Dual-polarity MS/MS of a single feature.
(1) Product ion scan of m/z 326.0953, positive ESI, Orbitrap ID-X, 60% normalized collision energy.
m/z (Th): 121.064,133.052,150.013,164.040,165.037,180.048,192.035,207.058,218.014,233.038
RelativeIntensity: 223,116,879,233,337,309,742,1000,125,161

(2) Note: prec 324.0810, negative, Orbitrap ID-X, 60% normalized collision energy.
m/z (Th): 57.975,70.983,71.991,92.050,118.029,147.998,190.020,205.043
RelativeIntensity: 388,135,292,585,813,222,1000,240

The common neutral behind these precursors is 325.0880 from 326.0953 as [M+H]+, 325.0883 from 324.0810 as [M-H]-.
- Candidate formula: C17H15N3O2S
- Fragment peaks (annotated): from the [M-H]- precursor, 118.029 C7H4NO-, 92.050 C6H6N-
- SMILES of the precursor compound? COc1ccc(-c2csc(NC(=O)Nc3ccccc3)n2)cc1
